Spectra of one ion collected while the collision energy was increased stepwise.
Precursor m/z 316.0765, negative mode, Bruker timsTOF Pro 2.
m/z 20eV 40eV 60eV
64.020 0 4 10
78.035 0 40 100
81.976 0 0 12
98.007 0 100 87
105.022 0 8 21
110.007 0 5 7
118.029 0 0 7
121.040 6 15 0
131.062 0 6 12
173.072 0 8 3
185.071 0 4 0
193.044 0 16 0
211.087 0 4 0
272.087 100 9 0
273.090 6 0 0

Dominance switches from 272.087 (C14H14N3OS-) to 78.035 (C5H4N-) across the collision energy range.
{"adduct": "[M-H]-", "fragments": "272.087 C14H14N3OS-, 193.044 C9H9N2OS-, 121.040 C6H5N2O-, 105.022 C6H3NO-, 98.007 C4H4NS-, 81.976 C3NS-, 78.035 C5H4N-", "formula": "C15H15N3O3S", "smiles": "Cc1cnc(C(NC(=O)c2cccc(C(=O)O)n2)C2CC2)s1", "name": "6-{[cyclopropyl(5-methyl-1,3-thiazol-2-yl)methyl]carbamoyl}pyridine-2-carboxylic acid"}
